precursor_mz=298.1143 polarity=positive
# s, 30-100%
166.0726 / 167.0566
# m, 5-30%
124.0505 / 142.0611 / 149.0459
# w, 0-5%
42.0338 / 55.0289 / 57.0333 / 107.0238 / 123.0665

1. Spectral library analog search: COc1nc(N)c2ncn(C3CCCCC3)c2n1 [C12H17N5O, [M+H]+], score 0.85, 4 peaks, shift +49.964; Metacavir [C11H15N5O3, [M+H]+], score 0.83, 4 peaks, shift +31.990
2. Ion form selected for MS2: [M]+
3. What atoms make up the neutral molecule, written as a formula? C11H16N5O5+
4. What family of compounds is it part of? Purine nucleosides
5. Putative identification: 2-amino-9-[(2R,3R,4S,5R)-3,4-dihydroxy-5-(hydroxymethyl)oxolan-2-yl]-7-methyl-6-oxo-1H-purin-7-ium-1-ide
6. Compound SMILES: Cn1c[n+](C2OC(CO)C(O)C2O)c2[nH]c(N)nc(=O)c21
7. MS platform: Orbitrap ID-X
8. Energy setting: NCE 60%
